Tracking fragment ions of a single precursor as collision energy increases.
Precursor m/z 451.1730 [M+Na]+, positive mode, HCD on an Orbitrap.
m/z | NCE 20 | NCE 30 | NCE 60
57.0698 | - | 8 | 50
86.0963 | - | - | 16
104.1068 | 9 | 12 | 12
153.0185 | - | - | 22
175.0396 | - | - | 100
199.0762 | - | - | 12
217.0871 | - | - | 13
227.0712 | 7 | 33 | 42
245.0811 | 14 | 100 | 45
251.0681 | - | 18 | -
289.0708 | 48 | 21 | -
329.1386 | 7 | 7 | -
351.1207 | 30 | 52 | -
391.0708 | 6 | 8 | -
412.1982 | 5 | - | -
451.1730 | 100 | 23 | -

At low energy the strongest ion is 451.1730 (C24H28NaO7+), but at high energy 175.0396 (C10H7O3+) outgrows it.
Question: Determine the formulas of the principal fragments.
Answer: 351.1207 C19H20NaO5+; 289.0708 C15H13O6+; 251.0681 C14H12NaO3+; 245.0811 C14H13O4+; 227.0712 C14H11O3+; 217.0871 C13H13O3+; 199.0762 C13H11O2+; 175.0396 C10H7O3+
Question: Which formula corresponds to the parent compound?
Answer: C24H28O7
Question: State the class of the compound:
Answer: Pyranocoumarins
Question: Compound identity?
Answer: [8,8-dimethyl-10-(3-methylbut-2-enoyloxy)-2-oxo-9,10-dihydropyrano[2,3-f]chromen-9-yl] 3-methylbutanoate
Question: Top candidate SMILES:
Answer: CC(C)=CC(=O)OC1c2c(ccc3ccc(=O)oc23)OC(C)(C)C1OC(=O)CC(C)C
Question: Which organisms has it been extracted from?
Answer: Glehnia littoralis
